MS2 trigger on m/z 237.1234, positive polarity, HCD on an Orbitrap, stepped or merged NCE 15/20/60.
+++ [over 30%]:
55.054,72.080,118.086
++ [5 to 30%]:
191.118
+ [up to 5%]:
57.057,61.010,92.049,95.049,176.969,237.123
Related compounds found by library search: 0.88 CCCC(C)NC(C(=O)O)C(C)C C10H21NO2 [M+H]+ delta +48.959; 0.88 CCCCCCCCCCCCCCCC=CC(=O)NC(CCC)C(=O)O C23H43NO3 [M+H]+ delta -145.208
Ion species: [M+H]+
Which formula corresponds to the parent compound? C12H16N2O3
Structure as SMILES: CC(C)C(NC(=O)Nc1ccccc1)C(=O)O
